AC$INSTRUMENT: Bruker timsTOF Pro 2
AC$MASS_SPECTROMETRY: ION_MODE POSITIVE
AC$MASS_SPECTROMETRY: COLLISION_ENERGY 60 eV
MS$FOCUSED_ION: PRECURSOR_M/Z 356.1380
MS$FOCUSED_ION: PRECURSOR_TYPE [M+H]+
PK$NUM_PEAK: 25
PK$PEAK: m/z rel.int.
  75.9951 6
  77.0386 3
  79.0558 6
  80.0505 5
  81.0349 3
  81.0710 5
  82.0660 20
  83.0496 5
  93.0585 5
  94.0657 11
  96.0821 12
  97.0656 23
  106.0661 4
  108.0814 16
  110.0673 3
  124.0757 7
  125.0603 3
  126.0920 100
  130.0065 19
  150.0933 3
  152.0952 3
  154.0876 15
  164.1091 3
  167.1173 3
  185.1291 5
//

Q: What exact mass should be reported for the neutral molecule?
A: 355.1299
Q: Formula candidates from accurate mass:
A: C16H22ClN3O4 (+2.4 ppm), C13H24F2N3O2PS (+3.5 ppm), C13H19FN7O2P (-4.1 ppm); 73 CHNOPSFCl formulas within 10 ppm
Q: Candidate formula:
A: C16H22ClN3O4
Q: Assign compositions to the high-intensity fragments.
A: 154.0876 C8H12NO2+; 130.0065 C5H5ClNO+; 126.0920 C7H12NO+; 108.0814 C7H10N+; 97.0656 C6H9O+; 96.0821 C6H10N+; 94.0657 C6H8N+; 82.0660 C5H8N+
Q: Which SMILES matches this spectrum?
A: CNC(=O)C12CCOCC1CN(C(=O)CCc1c(C)noc1Cl)C2
